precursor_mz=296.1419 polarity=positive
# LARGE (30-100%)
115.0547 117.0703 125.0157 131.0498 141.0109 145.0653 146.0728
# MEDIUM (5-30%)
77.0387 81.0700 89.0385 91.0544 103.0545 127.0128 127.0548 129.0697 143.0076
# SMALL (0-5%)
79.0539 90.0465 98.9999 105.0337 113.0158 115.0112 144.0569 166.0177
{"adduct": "[M+H]+", "neutral_mass": "295.1339", "candidate_formulas": "C11H19F2N3O4 (+0.9 ppm), C16H22ClNO2 (+2.4 ppm), C14H18FN3O3 (+4.8 ppm), C11H23Cl2N5 (+5.3 ppm), C11H19F6NO (-8.3 ppm); 25 CHNOPSFCl formulas within 10 ppm", "formula": "C16H22ClNO2", "precursor_ion": "C16H23ClNO2+", "fragments": "145.0653 C10H9O+, 131.0498 C9H7O+, 125.0157 C7H6Cl+, 117.0703 C9H9+, 115.0547 C9H7+", "diagnostic_ions": "125.0157 = chlorobenzyl; 91.0544 = benzyl/tropylium; 77.0387 = phenyl", "smiles": "OC1CCC(NC2CCCOc3c(Cl)cccc32)CC1", "instrument": "Bruker timsTOF Pro 2", "collision_energy": "60 eV", "ccs": "165.9"}
